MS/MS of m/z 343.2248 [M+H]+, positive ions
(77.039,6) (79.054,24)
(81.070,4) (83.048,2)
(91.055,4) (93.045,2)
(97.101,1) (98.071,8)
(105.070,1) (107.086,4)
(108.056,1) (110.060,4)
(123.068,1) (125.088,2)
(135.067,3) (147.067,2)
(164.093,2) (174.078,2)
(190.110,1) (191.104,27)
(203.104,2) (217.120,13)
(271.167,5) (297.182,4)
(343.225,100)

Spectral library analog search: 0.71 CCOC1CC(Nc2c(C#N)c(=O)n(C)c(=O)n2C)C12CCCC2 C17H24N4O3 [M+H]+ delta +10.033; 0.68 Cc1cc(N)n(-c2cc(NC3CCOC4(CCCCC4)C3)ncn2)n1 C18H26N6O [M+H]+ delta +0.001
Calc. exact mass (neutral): 342.2168
Candidate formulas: C10H28ClFN10 (+1.2 ppm), C18H26N6O (+2.1 ppm), C16H31N4O2P (-2.7 ppm); 26 CHNOPSFCl formulas within 10 ppm
Which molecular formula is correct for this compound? C18H26N6O
Q: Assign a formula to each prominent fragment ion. 217.120 C10H13N6+, 191.104 C8H11N6+, 98.071 C4H8N3+, 79.054 C6H7+, 77.039 C6H5+
Seeing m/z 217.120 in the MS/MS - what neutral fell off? C8H14O
How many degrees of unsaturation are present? 9
Substructures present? pyrazole, pyrimidine
Inferred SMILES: CCOC1CC(Nc2cc(-n3nc(C)cc3N)ncn2)C12CCCC2
Instrument: Bruker timsTOF Pro 2
CE: 20/40/60 eV combined
Collision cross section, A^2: 189.1
